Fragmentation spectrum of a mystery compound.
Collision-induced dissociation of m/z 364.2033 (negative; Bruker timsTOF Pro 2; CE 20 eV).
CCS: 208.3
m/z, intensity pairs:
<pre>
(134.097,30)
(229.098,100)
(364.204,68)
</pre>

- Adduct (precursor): [M-H]-
- Mass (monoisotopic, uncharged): 365.2103
- Parent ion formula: C22H26N3O2-
- Give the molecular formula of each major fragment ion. 229.098 C13H13N2O2-; 134.097 C9H12N-
- Peak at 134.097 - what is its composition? C9H12N-
- Neutral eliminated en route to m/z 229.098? C9H13N
- Empirical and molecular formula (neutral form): C22H27N3O2
- RDBE: 11
- Detected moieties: amide; benzene ring; pyridine
- Translate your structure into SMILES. CCCC(C(=O)Nc1ccc(C(=O)NC2CCCC2)cc1)c1ccccn1
